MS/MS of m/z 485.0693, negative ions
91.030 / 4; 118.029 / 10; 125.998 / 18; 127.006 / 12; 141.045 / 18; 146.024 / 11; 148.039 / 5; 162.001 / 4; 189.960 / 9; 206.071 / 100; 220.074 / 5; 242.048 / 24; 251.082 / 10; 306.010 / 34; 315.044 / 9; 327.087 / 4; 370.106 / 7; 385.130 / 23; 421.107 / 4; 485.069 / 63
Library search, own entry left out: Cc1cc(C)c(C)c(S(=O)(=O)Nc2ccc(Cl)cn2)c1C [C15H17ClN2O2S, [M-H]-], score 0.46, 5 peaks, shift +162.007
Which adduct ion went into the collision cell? [M-H]-
Predicted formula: C22H19ClN4O5S
Assign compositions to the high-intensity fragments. 315.044 C15H11N2O4S-; 127.006 C5H4ClN2-; 91.030 C5H3N2-
Structure, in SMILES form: COc1ccc(-c2nnc(-c3ccc(C)c(S(=O)(=O)Nc4ccc(Cl)cn4)c3)o2)cc1OC
Which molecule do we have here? N-(5-CHLOROPYRIDIN-2-YL)-5-[5-(3,4-DIMETHOXYPHENYL)-1,3,4-OXADIAZOL-2-YL]-2-METHYLBENZENE-1-SULFONAMIDE
MS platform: Orbitrap ID-X
Energy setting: merged NCE 20/45/60
